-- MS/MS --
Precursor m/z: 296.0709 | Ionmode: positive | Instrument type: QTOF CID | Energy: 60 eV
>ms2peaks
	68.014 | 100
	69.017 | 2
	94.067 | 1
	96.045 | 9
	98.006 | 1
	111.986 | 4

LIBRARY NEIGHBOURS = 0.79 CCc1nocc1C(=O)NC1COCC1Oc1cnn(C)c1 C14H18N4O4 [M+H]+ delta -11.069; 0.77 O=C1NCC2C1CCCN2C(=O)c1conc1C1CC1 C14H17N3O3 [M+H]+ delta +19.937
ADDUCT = [M+H]+
CANDIDATE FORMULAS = C12H13N3O4S (+3.2 ppm), C15H9F4NO (+5.4 ppm), C9H11F2N3O6 (+6.9 ppm), C14H14ClNO4 (+8.4 ppm); 51 CHNOPSFCl formulas within 10 ppm
FORMULA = C12H13N3O4S
SMILES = CCc1noc(C)c1C(=O)NCc1nc(C(=O)O)cs1
NAME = 2-{[(3-ethyl-5-methyl-1,2-oxazol-4-yl)formamido]methyl}-1,3-thiazole-4-carboxylic acid
